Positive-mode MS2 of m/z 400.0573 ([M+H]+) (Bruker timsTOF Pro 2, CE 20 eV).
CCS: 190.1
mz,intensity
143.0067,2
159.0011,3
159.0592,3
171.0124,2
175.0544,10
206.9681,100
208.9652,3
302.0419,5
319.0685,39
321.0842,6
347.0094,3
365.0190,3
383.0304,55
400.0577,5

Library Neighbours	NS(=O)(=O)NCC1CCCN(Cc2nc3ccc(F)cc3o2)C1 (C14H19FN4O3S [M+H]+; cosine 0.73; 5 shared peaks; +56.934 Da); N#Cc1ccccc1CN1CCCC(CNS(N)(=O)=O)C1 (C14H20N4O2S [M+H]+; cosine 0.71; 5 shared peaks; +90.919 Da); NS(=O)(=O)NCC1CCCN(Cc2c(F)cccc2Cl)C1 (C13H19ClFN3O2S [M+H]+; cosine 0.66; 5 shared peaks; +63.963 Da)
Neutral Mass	399.0490
Candidate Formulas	C13H16ClF6NO2S (+1.4 ppm), C13H19ClFN3O4S2 (+2.7 ppm), C14H11F6N3O2S (+6.0 ppm), C15H15Cl2F4N3O (-7.0 ppm); 214 CHNOPSFCl formulas within 10 ppm
Formula	C13H19ClFN3O4S2
Fragments	383.0304 C13H17ClFN2O4S2+, 365.0190 C13H15ClFN2O3S2+, 321.0842 C13H19ClFN2O2S+, 319.0685 C13H17ClFN2O2S+, 302.0419 C13H14ClFNO2S+
Smiles	Cc1cc(S(=O)(=O)N2CCCC(CNS(N)(=O)=O)C2)c(Cl)cc1F
